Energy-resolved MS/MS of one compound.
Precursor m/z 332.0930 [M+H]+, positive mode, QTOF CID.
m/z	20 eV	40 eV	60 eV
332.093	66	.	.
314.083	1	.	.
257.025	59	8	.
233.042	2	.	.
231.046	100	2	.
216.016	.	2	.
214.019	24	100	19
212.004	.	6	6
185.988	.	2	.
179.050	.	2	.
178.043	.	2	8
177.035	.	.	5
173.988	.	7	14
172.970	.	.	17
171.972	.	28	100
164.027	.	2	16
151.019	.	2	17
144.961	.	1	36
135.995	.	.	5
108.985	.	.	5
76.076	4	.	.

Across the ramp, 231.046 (C10H13Cl2N2+) is the base peak at the low end and 171.972 (C7H4Cl2N+) at the high end.
Question: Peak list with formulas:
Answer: 257.025 C11H11Cl2N2O+; 231.046 C10H13Cl2N2+; 214.019 C10H10Cl2N+; 173.988 C7H6Cl2N+; 171.972 C7H4Cl2N+; 164.027 C9H7ClN+; 144.961 C6H3Cl2+
Question: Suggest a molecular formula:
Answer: C14H19Cl2N3O2
Question: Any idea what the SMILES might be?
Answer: CC(O)CNC(=O)NC1CCN(c2ccc(Cl)cc2Cl)C1
